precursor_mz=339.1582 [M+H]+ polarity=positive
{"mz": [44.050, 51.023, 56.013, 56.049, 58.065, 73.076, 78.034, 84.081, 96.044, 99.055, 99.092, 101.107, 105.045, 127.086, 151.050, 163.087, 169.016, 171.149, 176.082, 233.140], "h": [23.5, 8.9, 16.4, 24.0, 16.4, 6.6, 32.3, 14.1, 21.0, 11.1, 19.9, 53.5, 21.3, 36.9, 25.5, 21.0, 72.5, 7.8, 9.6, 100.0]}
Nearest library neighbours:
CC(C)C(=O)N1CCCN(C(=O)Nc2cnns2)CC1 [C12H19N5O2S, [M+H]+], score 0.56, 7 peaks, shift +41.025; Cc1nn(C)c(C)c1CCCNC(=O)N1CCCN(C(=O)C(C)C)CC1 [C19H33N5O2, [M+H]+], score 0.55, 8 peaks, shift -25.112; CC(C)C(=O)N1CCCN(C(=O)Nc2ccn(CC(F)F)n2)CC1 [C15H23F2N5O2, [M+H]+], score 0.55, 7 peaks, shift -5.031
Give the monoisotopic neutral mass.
338.1510
Top-ranked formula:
C16H23ClN4O2
For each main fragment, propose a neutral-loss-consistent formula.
233.140 C12H17N4O+, 169.016 C7H6ClN2O+, 127.086 C6H11N2O+, 101.107 C5H13N2+, 78.034 C5H4N+
Molecular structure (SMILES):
Cc1c(Cl)cncc1NC(=O)N1CCCN(C(=O)C(C)C)CC1
MS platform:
Orbitrap ID-X, MSn scans merged into one pseudo-MS2
Energy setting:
NCE 20/30/40/60 merged
